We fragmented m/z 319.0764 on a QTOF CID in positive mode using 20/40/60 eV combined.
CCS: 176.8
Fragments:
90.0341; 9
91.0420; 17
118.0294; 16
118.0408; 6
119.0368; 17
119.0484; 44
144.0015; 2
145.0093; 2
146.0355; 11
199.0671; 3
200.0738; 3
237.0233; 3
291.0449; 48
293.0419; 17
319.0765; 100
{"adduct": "[M+H]+", "formula": "C15H12ClFN4O", "smiles": "CCn1nnc2cc(C(=O)Nc3cccc(Cl)c3F)ccc21"}
